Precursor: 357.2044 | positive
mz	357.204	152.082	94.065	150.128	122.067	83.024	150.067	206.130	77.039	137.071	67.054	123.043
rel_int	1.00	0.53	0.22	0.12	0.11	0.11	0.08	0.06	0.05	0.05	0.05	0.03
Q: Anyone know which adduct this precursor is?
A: [M+H]+
Q: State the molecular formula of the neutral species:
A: C18H24N6O2
Q: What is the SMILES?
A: CCCc1nc(-c2noc(C3CCc4nnn(CC(C)C)c4C3)n2)co1
Q: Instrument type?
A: Bruker timsTOF Pro 2
Q: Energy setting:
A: stepped 20/40/60 eV
Q: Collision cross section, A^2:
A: 187.4
